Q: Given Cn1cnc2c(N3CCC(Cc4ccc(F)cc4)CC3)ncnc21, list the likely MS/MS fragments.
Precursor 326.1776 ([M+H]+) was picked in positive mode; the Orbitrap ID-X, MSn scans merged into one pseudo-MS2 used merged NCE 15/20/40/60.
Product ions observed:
**>30%** 109.0446 [C7H6F+], 133.0508 [C6H5N4+], 162.0773 [C7H8N5+], 326.1775 [C18H21FN5+]
**5-30%** 57.0134, 79.0290, 83.0290, 106.0399, 135.0663 [C6H7N4+], 150.0772 [C6H8N5+], 174.0774 [C8H8N5+], 176.0931 [C8H10N5+]
